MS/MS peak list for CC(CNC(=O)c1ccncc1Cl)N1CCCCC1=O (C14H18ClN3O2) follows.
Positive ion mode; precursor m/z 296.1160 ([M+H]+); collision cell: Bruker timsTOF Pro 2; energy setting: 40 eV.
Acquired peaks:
Product m/z: 82.0656; 96.0814; 100.0759; 111.9950; 112.1127; 139.1235; 139.9904; 140.1075; 197.0476
RelativeIntensity: 6; 3; 6; 8; 14; 6; 47; 100; 5
ion: C5H8N+; C6H10N+; C5H10NO+; C5H3ClN+; C7H14N+; C8H15N2+; C6H3ClNO+; C8H14NO+; C9H10ClN2O+
Ion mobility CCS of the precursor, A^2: 166.5
